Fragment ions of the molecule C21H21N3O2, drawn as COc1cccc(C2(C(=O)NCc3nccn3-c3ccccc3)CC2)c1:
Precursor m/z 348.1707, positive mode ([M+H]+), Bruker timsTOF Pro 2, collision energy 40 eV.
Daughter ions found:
**intense** 91.055, 147.081, 157.076
**moderate** 117.070, 119.086, 130.066, 132.057
